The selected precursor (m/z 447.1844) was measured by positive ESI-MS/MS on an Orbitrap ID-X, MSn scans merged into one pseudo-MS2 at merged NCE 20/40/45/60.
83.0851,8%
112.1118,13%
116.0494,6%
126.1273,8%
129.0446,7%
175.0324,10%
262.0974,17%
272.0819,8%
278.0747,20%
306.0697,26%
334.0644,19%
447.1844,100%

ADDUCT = [M+H]+
NEUTRAL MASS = 446.1776
CANDIDATE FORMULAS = C21H32Cl2F4O (+1.1 ppm), C25H26N4O2S (-1.2 ppm), C20H32ClF4O2P (+1.5 ppm), C19H28ClF5N2O2 (+2.6 ppm), C15H35N4O5PS2 (-3.4 ppm); 104 CHNOPSFCl formulas within 5 ppm
FORMULA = C25H26N4O2S
PRECURSOR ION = C25H27N4O2S+
FRAGMENTS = 334.0644 C18H12N3O2S+, 306.0697 C17H12N3OS+, 278.0747 C16H12N3S+, 262.0974 C16H12N3O+, 175.0324 C9H7N2S+, 126.1273 C8H16N+, 112.1118 C7H14N+, 83.0851 C6H11+
SMILES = CN(C(=O)CSC1=Nc2ccccc2C2=NC(c3ccccc3)C(=O)N12)C1CCCCC1
